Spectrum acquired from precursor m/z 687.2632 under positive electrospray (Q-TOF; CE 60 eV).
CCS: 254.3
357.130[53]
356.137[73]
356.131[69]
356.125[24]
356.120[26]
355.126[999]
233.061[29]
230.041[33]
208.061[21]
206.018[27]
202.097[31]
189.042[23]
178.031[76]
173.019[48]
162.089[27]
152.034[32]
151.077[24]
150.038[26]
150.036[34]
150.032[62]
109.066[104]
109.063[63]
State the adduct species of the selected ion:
[2M+Na]+
Monoisotopic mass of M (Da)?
332.1372
Molecular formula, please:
C17H20N2O5
Annotate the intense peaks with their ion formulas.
355.126 C17H20N2NaO5+, 109.066 C7H9O+
Ring/double-bond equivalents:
9
Structure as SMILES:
C(=O)(NC(C)Cc1ccco1)c1ccc(OCC(N)=O)c(OC)c1
